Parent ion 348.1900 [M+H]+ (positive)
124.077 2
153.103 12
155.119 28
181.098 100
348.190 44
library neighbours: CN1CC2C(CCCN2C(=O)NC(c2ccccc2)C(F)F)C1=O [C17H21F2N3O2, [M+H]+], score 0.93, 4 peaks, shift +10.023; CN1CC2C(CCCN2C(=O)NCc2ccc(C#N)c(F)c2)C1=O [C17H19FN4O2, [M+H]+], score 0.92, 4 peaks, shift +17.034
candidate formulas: C13H25F4N3O3 (-1.4 ppm), C16H24F3N3O2 (+1.9 ppm), C10H27ClFN7O3 (-6.0 ppm), C9H21F4N9O (+6.3 ppm), C19H21N7 (-9.0 ppm); 37 CHNOPSFCl formulas within 10 ppm
formula: C16H24F3N3O2
fragments: 181.098 C9H13N2O2+; 155.119 C8H15N2O+
smiles: CN1CC2C(CCCN2C(=O)NC(C2CCCC2)C(F)(F)F)C1=O
instrument: Bruker timsTOF Pro 2
collision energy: 20 eV
ccs: 180.8
